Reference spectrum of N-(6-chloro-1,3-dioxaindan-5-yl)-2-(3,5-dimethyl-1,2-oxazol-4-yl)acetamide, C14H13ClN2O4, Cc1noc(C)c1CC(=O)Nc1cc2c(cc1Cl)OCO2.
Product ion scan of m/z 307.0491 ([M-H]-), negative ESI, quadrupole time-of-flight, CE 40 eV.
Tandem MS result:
BIG PEAKS:
110.0605 [C6H8NO-],167.9872
MID-SIZE PEAKS:
69.0360,83.0532,134.0234 [C7H4NO2-],140.9975,171.0583
SMALL PEAKS:
94.0303 [C5H4NO-],132.0452 [C8H6NO-],158.0489,158.0600,165.9690 [C7HClNO2-],171.0539,184.0579
Ion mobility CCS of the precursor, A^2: 169.2
